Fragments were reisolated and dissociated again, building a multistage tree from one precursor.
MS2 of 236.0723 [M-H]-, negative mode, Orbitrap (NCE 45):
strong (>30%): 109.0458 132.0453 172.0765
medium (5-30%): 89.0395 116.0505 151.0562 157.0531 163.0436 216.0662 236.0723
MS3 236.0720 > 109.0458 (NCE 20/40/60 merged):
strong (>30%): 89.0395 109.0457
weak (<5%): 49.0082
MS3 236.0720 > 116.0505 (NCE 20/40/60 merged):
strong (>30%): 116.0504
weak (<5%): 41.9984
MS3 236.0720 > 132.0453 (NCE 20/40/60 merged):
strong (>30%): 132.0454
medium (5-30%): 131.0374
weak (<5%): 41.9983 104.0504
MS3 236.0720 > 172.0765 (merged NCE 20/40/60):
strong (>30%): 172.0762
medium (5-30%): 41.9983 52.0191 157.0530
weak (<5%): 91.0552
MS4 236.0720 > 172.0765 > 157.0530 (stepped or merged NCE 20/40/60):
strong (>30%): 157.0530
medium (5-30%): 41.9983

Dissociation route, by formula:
C12H11FNO3- -(C5H5NO3)-> C7H6F-
C12H11FNO3- -(C4H5FO3)-> C8H6N-
C12H11FNO3- -(C4H5FO2)-> C8H6NO-
C12H11FNO3- -(CHFO2)-> C11H10NO- -(CH3)-> C10H7NO-
formula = C12H12FNO3
smiles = Cc1ccc(F)c(C(=O)NC2(C(=O)O)CC2)c1
